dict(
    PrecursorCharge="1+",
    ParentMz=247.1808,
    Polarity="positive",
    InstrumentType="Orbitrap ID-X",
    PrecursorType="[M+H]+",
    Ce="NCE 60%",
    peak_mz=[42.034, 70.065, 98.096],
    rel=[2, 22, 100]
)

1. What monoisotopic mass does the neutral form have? 246.1732
2. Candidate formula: C15H22N2O
3. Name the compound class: Piperidines / Piperidinecarboxylic acids and derivatives
4. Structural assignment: Cc1cccc(C)c1NC(=O)C1CCCCN1C
5. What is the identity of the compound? mepivacaine
